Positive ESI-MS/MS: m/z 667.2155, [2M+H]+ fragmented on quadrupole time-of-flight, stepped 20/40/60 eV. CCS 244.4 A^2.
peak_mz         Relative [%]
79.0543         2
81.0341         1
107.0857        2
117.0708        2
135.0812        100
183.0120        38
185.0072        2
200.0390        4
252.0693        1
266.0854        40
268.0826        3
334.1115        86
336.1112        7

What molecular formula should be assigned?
C17H19NO4S
Interpreted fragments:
334.1115 C17H20NO4S+; 266.0854 C13H16NO3S+; 183.0120 C8H7O3S+; 135.0812 C9H11O+
Determine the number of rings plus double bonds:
9
Functional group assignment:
amide; sulfone; benzene ring; piperidine; furan
Best-matching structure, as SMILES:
O=S(C)(=O)c1cccc(C(=O)N2CCCCC2c2ccco2)c1
